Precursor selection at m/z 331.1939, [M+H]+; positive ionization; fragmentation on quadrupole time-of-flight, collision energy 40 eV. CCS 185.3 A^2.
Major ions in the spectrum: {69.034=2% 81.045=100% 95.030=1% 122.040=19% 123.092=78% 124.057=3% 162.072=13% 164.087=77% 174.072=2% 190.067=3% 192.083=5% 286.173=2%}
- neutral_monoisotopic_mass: 330.1856
- Identify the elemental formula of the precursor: C18H24FN4O+
- Peak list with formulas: 164.087 C10H11FN+, 123.092 C7H11N2+, 122.040 C7H5FN+
- Peak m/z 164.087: C10H11FN+
- Assign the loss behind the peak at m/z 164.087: C8H13N3O
- What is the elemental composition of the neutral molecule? C18H23FN4O
- Unsaturation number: 9
- Functional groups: amide, aniline nitrogen, benzene ring, pyrrolidine, pyrazole, aryl fluoride
- Enter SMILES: CC(C)n1ccc(CNC(=O)C2CCN(c3ccccc3F)C2)n1
- State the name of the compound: 1-(2-fluorophenyl)-N-{[1-(propan-2-yl)-1H-pyrazol-3-yl]methyl}pyrrolidine-3-carboxamide
